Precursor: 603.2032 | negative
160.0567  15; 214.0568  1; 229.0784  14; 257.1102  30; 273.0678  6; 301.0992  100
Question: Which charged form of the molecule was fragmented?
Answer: [2M-H]-
Question: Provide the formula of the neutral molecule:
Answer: C16H15FN2O3
Question: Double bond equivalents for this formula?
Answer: 10
Question: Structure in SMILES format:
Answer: Cc1nc2cc(F)ccc2cc1C(=O)NC1(C(=O)O)CCC1
Question: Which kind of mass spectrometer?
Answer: Bruker timsTOF Pro 2
Question: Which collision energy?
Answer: 40 eV
Question: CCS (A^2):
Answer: 238.6
